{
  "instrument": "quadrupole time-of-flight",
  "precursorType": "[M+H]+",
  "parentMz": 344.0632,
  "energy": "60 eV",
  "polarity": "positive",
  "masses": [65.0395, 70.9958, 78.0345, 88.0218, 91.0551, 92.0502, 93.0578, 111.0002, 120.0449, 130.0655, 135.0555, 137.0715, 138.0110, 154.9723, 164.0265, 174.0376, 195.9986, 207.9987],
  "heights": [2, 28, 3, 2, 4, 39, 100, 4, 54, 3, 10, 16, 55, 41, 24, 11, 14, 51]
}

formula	C17H14ClN3OS
fragments	207.9987 C10H7ClNS+, 120.0449 C7H6NO+, 93.0578 C6H7N+
rdbe	12
smiles	O=C(Cc1cccnc1)NCc1cnc(-c2ccc(Cl)cc2)s1
name	N-{[2-(4-chlorophenyl)-1,3-thiazol-5-yl]methyl}-2-(pyridin-3-yl)acetamide
